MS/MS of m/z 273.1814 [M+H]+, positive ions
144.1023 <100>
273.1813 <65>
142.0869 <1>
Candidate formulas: C13H24N2O4 (+1.9 ppm), C14H20N6 (-3.0 ppm), C13H24F4O (-8.1 ppm), C13H25ClN4 (-9.7 ppm); 7 CHNOPSFCl formulas within 10 ppm
Elemental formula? C13H24N2O4
Major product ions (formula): 144.1023 C7H14NO2+
Canonical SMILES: COC1CC(CO)N(CCC(=O)N2CCOCC2)C1
Which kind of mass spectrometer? Bruker timsTOF Pro 2
Energy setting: 20 eV
CCS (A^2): 163.3
